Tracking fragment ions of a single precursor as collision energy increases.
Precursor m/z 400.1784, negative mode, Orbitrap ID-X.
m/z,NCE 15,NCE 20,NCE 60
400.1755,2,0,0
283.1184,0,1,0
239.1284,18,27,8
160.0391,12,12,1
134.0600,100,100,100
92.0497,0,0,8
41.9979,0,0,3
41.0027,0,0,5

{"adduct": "[M-H]-", "formula": "C23H23N5O2", "smiles": "CC(=O)c1cccc(NC(=O)Nc2cccc(-c3ccc(N4CCCC4)nn3)c2)c1", "name": "3-(3-ACETYLPHENYL)-1-{3-[6-(PYRROLIDIN-1-YL)PYRIDAZIN-3-YL]PHENYL}UREA"}
